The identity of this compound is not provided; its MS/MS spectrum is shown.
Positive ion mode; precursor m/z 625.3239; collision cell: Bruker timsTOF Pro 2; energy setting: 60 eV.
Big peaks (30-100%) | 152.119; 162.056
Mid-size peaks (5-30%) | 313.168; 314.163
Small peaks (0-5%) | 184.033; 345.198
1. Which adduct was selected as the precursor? [2M+H]+
2. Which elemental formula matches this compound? C17H20N4O2
3. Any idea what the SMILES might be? O=C(c1ccc(C2CC2)nc1O)N1CCCC(c2ccn[nH]2)C1
